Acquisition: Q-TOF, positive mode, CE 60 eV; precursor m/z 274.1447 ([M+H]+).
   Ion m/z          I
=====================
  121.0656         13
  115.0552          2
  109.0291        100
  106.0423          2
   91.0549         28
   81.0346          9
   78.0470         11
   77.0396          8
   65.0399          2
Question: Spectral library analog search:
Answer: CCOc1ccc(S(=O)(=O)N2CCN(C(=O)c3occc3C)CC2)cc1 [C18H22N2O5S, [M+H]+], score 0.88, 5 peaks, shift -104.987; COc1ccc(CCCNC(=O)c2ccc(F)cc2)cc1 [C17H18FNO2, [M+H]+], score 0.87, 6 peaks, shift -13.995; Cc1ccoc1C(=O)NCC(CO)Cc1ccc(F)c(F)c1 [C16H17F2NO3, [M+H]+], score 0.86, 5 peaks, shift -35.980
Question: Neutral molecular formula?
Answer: C16H19NO3
Question: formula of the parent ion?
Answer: C16H20NO3+
Question: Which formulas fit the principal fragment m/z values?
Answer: 121.0656 C8H9O+, 109.0291 C6H5O2+, 91.0549 C7H7+, 81.0346 C5H5O+, 78.0470 C6H6+
Question: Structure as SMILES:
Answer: COc1cccc(CCCNC(=O)c2occc2C)c1
